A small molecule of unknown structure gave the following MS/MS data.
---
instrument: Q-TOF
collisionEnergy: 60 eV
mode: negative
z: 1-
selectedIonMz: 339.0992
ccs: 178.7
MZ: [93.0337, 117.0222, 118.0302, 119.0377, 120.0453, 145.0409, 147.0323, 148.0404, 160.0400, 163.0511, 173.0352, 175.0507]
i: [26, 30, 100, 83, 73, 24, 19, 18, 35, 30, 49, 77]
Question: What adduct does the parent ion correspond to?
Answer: [M-H]-
Question: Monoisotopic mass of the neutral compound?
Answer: 340.1059
Question: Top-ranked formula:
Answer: C18H16N2O5
Question: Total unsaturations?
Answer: 12
Question: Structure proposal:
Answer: O=C1COc2ccc(C(=O)NCCc3cccc(C(=O)O)c3)cc2N1
Question: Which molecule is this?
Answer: 3-{2-[(3-oxo-3,4-dihydro-2H-1,4-benzoxazin-6-yl)formamido]ethyl}benzoic acid
